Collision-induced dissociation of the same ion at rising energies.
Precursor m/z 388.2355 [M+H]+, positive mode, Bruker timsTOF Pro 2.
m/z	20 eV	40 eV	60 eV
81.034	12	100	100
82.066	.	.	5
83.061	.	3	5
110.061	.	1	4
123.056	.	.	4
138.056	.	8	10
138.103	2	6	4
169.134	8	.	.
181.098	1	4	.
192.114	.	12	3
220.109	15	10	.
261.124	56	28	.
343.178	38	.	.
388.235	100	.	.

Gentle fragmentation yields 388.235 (C20H30N5O3+) as the main ion, while stronger fragmentation makes 81.034 (C5H5O+) the main ion.
Peak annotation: 343.178 C18H23N4O3+, 261.124 C14H17N2O3+, 220.109 C11H14N3O2+, 192.114 C10H14N3O+, 138.056 C7H8NO2+, 81.034 C5H5O+
Which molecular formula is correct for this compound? C20H29N5O3
2D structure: O=C1CC(C(=O)N(CCN(C)C)Cc2ccco2)C(c2nccn2C)N1CC
